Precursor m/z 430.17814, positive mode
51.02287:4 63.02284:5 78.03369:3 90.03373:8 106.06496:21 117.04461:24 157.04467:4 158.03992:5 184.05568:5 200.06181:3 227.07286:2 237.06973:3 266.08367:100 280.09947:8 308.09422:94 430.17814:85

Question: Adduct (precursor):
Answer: [M+H]+
Question: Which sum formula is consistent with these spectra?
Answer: C23H20FN7O
Question: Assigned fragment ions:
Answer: 308.09422 C16H11FN5O+, 266.08367 C14H9FN5+, 106.06496 C7H8N+
Question: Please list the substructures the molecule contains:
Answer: amide; benzene ring; pyridine; pyrazole; aryl fluoride
Question: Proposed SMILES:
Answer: c1ccncc1CCNC(=O)CCc1nnc2c3cc(-c4ccc(F)cc4)nn3ccn12
Question: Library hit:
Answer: 3-[9-(4-FLUOROPHENYL)PYRAZOLO[1,5-A][1,2,4]TRIAZOLO[3,4-C]PYRAZIN-3-YL]-N-[2-(3-PYRIDINYL)ETHYL]PROPANAMIDE
Question: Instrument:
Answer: Orbitrap ID-X, MSn scans merged into one pseudo-MS2
Question: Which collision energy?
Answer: merged NCE 20/40/45/60
